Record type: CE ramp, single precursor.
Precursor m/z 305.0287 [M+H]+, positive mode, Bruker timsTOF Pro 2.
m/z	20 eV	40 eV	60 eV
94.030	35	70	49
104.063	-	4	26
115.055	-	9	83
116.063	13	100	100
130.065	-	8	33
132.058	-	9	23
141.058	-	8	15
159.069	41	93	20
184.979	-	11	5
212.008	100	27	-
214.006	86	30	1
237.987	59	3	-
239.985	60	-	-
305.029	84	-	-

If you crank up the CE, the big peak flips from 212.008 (C9H11BrN+) to 116.063 (C9H8+).
1. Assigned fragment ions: 237.987 C10H9BrNO+; 212.008 C9H11BrN+; 159.069 C10H9NO+; 141.058 C10H7N+; 130.065 C9H8N+; 116.063 C9H8+; 115.055 C9H7+; 104.063 C8H8+
2. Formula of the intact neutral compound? C14H13BrN2O
3. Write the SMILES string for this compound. O=C(c1ccc[nH]1)N1CCc2c(Br)cccc2C1
